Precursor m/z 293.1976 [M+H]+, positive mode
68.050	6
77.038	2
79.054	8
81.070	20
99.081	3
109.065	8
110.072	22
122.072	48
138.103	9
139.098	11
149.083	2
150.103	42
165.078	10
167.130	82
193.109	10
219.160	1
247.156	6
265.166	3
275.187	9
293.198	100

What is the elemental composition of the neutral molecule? C15H24N4O2
Give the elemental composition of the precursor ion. C15H25N4O2+
Functional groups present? amide; alcohol
Canonical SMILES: Cn1c(CNC(=O)C2(O)CCCCC2)nnc1C1CCC1
Instrument: Bruker timsTOF Pro 2
Energy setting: stepped 20/40/60 eV
CCS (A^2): 175.5
